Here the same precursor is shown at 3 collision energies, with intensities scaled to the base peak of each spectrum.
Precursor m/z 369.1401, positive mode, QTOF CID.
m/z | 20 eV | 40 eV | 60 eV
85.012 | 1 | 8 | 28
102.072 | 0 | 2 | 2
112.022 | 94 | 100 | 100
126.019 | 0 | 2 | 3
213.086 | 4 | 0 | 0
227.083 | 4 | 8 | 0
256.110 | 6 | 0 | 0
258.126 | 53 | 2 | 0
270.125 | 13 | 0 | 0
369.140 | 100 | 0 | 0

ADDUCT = [M+H]+
FRAGMENTS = 270.125 C12H17FN3O3+; 258.126 C11H17FN3O3+
FORMULA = C16H21FN4O3S
SMILES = COc1cc(C(=O)N(C)CC2CC(F)CN2Cc2scnc2C)on1
